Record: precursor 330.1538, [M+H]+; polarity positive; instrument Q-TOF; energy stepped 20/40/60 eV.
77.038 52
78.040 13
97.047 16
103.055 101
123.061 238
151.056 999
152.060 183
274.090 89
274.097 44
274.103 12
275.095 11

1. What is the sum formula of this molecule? C16H24FNO3S
2. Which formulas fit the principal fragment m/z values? 151.056 C9H8FO+; 123.061 C8H8F+; 103.055 C8H7+
3. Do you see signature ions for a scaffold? 77.038 = phenyl
4. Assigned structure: Cc1cc(C(=O)N(CCS(C)(=O)=O)C(C)(C)C)cc(C)c1F
